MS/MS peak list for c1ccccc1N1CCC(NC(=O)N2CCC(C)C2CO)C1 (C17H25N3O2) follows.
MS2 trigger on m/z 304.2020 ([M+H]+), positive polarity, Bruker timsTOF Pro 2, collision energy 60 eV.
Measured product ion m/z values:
77.0392 786
79.0547 324
81.0706 342
91.0546 179
98.0971 124
104.0500 821
106.0655 235
118.0655 230
130.0655 173
131.0731 135
144.0812 532
146.0968 999
CCS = 175.0
